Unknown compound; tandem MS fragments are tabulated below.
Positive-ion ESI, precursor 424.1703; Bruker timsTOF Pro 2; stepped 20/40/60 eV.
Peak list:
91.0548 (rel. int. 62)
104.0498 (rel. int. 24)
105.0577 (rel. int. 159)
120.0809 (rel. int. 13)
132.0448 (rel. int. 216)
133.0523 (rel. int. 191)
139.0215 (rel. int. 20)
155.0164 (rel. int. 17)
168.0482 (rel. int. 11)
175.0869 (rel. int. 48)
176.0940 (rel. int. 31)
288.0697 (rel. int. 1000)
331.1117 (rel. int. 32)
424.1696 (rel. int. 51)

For [M+H]+ the neutral molecule weighs 424.1703 - 1.0073 = 423.1630.
Formula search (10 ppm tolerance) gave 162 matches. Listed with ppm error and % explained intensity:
C20H26FN3O4S +0.5 ppm, 100%
C13H26FN9O2S2 -1.1 ppm, 100%
C16H25N9OS2 +1.6 ppm, 100%
C23H25N3O3S +3.2 ppm, 100%
Product-ion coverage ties C23H25N3O3S with C16H25N9OS2; formula assigned as C23H25N3O3S (+3.2 ppm, RDBE 13).
Taking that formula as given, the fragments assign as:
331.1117 C17H19N2O3S+, loss of C6H7N
288.0697 C15H14NO3S+, loss of C8H12N2
176.0940 C10H12N2O+, loss of C13H14NO2S
175.0869 C10H11N2O+, loss of C13H15NO2S
133.0523 C8H7NO+, loss of C15H19N2O2S
132.0448 C8H6NO+, loss of C15H20N2O2S
105.0577 C7H7N+, loss of C16H19N2O3S
91.0548 C7H7+, loss of C16H19N3O3S
The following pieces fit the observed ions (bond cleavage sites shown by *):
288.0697 *C(=O)c1ccc(N(C)S(=O)(=O)c2ccc(C)cc2)cc1
133.0523 *C(=O)c1ccc(N(*)C)cc1
132.0448 *C(=O)c1ccc(N(*)C)cc1
105.0577 *c1ccc(N(*)C)cc1
All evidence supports C23H25N3O3S with the connectivity Cc1ccc(S(=O)(=O)N(C)c2ccc(C(=O)N3CCn4cccc4C3C)cc2)cc1.
